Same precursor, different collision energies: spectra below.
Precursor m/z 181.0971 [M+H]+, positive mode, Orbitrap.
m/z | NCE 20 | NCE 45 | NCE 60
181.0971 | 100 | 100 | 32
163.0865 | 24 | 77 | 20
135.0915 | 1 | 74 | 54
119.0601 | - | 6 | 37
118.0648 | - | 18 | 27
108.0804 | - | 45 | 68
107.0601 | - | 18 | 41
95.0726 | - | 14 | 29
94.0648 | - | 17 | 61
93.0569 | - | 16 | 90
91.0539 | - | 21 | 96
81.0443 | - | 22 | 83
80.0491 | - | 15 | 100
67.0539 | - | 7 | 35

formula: C9H12N2O2
smiles: O=C(O)c1n[nH]c2c1CCCCC2
